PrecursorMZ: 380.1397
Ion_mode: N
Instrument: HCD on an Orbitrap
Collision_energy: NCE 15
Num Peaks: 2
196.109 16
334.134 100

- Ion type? [M+HCOO]-
- neutral_monoisotopic_mass: 335.1416
- Empirical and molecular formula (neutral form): C15H21N5O2S
- Losses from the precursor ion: CH2O2 (formic acid from the adduct) to 334.134
- SMILES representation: CNC(=O)CN1CCC(NC(=O)c2sc3nccn3c2C)CC1
